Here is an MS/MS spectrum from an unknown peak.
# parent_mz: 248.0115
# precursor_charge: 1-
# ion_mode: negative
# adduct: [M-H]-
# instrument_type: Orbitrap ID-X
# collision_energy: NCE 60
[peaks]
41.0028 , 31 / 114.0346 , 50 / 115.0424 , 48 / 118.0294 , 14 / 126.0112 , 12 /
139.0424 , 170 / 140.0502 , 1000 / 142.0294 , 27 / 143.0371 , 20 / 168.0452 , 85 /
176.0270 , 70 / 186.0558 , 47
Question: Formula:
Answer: C12H8ClNO3
Question: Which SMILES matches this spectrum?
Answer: O=C(O)c1ccc(=O)n(-c2cccc(Cl)c2)c1
